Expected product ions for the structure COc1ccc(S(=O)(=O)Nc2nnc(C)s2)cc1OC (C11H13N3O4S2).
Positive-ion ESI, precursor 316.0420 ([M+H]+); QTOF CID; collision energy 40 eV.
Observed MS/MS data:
153.0551 39
137.0601 100
125.0598 20
122.0361 40
121.0288 12
109.0650 26
105.0338 6
94.0415 31
92.0259 7
79.0539 29
77.0382 58
66.0463 8
Collision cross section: 170.1
